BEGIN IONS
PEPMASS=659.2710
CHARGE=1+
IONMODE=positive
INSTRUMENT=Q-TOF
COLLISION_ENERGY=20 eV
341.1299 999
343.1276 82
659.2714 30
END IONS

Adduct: [2M+Na]+
Formula: C17H22N2O2S
Rdbe: 8
